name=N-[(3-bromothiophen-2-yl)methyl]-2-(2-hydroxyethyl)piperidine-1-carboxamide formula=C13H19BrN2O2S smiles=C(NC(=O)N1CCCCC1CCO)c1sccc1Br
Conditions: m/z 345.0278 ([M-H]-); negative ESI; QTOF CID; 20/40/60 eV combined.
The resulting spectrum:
- (160.9057, 100) C4H2BrS-
- (345.0286, 97) C13H18BrN2O2S-
- (78.9189, 75) Br-
- (265.1036, 14) C13H17N2O2S-
- (154.0870, 7) C8H12NO2-
- (82.9956, 3) C4H3S-
- (110.0972, 3) C7H12N-
- (110.0073, 2) C5H4NS-
Collision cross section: 172.5
